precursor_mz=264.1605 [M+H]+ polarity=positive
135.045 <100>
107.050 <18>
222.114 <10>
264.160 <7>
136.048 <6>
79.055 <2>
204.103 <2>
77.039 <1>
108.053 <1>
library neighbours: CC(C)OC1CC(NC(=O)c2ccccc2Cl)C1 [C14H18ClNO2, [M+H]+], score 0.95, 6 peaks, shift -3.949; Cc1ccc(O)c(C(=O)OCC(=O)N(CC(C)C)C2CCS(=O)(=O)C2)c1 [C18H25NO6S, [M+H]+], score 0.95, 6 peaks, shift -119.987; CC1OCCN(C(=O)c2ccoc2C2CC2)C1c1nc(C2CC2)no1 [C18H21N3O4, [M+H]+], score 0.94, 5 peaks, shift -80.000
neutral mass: 263.1521
formula: C15H21NO3
fragments: 222.114 C12H16NO3+, 135.045 C8H7O2+, 107.050 C7H7O+
smiles: CC(C)OC1CC(NC(=O)c2ccoc2C2CC2)C1
name: 2-cyclopropyl-N-[(1s,3s)-3-(propan-2-yloxy)cyclobutyl]furan-3-carboxamide
instrument: Bruker timsTOF Pro 2
collision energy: 20 eV
